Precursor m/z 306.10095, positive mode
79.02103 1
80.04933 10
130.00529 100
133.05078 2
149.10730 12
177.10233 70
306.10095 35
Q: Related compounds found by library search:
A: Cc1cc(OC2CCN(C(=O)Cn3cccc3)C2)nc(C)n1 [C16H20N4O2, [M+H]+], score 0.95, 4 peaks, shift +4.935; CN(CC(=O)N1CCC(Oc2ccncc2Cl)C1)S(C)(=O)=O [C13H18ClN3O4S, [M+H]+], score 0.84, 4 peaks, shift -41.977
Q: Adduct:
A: [M+H]+
Q: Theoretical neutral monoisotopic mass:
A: 305.0931
Q: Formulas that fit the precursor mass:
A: C12H19NO6S (+1.2 ppm), C15H16ClN3O2 (+1.9 ppm), C9H20FNO7S (-2.5 ppm), C13H21ClNO3P (-3.6 ppm); 24 CHNOPSFCl formulas within 5 ppm
Q: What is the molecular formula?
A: C15H16ClN3O2
Q: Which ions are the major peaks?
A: 177.10233 C10H13N2O+; 149.10730 C9H13N2+; 130.00529 C5H5ClNO+
Q: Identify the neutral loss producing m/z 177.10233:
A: C5H4ClNO
Q: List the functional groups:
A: amide, pyridine, pyrrolidine, aryl chloride
Q: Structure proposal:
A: O=C(Cn1cccc1)N1CCC(Oc2ccncc2Cl)C1
Q: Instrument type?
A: Orbitrap ID-X
Q: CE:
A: NCE 15%
